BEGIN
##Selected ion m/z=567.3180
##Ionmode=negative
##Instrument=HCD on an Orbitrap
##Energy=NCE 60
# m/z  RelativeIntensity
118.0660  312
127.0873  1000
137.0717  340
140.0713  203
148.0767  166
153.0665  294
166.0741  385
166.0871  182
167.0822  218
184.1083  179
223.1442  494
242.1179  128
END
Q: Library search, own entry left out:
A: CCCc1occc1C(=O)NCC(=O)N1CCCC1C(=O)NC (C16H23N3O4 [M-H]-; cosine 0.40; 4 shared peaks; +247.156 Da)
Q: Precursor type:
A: [M-H]-
Q: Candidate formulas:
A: C31H44N4O6 (-1.4 ppm), C20H46F2N6O10 (+1.6 ppm), C24H50ClN6O5P (-2.8 ppm); 118 CHNOPSFCl formulas within 5 ppm
Q: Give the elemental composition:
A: C31H44N4O6
Q: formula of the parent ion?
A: C31H43N4O6-
Q: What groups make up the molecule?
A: lactam, ketone, benzene ring, piperidine, epoxide
Q: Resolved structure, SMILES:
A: C(CCC(=O)C1CO1)CCC1NC(=O)C2CCCCN2C(=O)C(CC(C)C)NC(=O)C(Cc2ccccc2)NC1=O
